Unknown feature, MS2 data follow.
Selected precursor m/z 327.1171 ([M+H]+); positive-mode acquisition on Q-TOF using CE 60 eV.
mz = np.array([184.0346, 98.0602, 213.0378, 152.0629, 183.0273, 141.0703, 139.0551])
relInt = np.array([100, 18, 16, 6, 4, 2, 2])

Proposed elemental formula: C18H18N2O2S. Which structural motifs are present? amide, lactam, benzene ring. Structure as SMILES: CN1CC(NC(=O)c2ccccc2Sc2ccccc2)CC1=O. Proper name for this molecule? N-(1-methyl-5-oxopyrrolidin-3-yl)-2-(phenylsulfanyl)benzamide.
